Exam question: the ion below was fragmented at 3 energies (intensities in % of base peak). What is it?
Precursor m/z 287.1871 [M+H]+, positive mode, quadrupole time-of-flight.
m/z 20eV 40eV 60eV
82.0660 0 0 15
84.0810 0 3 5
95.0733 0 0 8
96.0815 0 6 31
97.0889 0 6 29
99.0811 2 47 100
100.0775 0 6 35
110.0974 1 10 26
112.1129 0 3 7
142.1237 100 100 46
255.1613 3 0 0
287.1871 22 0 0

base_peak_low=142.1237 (C8H16NO+); base_peak_high=99.0811 (C6H11O+)
formula	C16H22N4O
name	3-methoxy-4-methyl-1-[(1-phenyl-1H-1,2,4-triazol-5-yl)methyl]piperidine
smiles	COC1CN(Cc2ncnn2-c2ccccc2)CCC1C
